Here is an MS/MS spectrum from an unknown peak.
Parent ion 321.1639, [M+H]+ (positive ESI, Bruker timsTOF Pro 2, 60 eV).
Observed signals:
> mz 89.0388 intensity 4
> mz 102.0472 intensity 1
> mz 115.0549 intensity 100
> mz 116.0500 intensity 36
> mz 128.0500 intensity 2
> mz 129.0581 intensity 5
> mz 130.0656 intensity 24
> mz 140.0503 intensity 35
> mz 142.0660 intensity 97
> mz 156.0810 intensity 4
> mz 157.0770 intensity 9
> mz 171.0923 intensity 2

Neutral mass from [M+H]+: 321.1639 - 1.0073 = 320.1566 Da.
Taking C17H24N2O2S from the 35 candidates at 10 ppm (+2.4 ppm error, RDBE 7).
Fragment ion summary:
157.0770 C10H9N2+, loss of C7H16O2S
142.0660 C10H8N+, loss of C7H17NO2S
140.0503 C10H6N+, loss of C7H19NO2S
130.0656 C9H8N+, loss of C8H17NO2S
129.0581 C9H7N+, loss of C8H18NO2S
For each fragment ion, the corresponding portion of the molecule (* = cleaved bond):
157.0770 *N(*)Cc1ccc2ccccc2n1
142.0660 *Cc1ccc2ccccc2n1
140.0503 *Cc1ccc2ccccc2n1
130.0656 *c1ccc2ccccc2n1
It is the C17H24N2O2S compound drawn as n1c(CN(CCS(C)(=O)=O)C(C)(C)C)ccc2ccccc12.
